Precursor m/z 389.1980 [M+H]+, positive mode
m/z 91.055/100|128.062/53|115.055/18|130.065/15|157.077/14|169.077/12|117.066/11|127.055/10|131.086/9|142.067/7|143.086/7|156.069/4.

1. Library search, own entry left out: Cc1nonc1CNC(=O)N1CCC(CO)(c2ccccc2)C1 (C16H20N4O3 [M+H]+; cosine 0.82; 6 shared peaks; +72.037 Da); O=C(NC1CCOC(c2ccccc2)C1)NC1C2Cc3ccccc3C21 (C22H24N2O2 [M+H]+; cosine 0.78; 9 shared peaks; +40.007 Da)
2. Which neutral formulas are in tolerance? C23H24N4O2 (+2.1 ppm), C21H29N2O3P (-2.2 ppm), C14H31Cl2FN6O (-3.4 ppm); 88 CHNOPSFCl formulas within 10 ppm
3. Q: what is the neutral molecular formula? C23H24N4O2
4. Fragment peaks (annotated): 128.062 C10H8+, 115.055 C9H7+, 91.055 C7H7+
5. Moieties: urea, benzene ring, pyrazole
6. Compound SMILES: O=C(NC(c1ccccc1)C1CCOC1)N1Cc2cnn(-c3ccccc3)c2C1
7. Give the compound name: N-[(oxolan-3-yl)(phenyl)methyl]-1-phenyl-1H,4H,5H,6H-pyrrolo[3,4-c]pyrazole-5-carboxamide
8. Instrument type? Bruker timsTOF Pro 2
9. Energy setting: 60 eV
10. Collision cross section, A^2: 200.8
